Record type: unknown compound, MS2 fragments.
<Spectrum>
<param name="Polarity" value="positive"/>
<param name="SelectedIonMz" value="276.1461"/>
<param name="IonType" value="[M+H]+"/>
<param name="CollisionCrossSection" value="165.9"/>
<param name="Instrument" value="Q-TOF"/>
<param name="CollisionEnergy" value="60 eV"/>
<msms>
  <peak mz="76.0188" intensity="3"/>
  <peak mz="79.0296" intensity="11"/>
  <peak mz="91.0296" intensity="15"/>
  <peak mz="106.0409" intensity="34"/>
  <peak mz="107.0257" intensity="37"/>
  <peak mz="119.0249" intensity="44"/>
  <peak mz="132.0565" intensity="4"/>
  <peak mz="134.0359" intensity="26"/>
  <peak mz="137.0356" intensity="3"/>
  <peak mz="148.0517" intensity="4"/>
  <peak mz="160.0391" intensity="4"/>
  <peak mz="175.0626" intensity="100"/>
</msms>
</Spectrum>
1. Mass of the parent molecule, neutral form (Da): 275.1382
2. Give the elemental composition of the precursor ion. C13H18N5O2+
3. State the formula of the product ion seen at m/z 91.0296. C5H3N2+
4. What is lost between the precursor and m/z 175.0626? C5H11NO
5. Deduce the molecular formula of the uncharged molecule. C13H17N5O2
6. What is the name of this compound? (3S)-3-hydroxy-N-{2-methyl-[1,2,4]triazolo[1,5-a]pyridin-6-yl}piperidine-1-carboxamide
7. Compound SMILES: Cc1nc2ccc(NC(=O)N3CCCC(O)C3)cn2n1
